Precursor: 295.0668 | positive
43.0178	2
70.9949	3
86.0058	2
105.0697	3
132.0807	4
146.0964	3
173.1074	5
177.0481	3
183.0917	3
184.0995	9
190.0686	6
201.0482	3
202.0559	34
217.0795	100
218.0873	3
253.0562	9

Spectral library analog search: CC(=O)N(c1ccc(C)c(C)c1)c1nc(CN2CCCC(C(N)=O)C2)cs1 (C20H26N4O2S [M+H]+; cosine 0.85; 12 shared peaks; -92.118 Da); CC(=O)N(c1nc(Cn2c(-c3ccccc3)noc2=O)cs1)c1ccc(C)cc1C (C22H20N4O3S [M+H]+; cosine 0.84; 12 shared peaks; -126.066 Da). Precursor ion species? [M+H]+. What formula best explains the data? C14H15ClN2OS. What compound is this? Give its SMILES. CC(=O)N(c1ccc(C)c(C)c1)c1nc(CCl)cs1. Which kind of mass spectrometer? Orbitrap ID-X. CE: 60% (normalized).
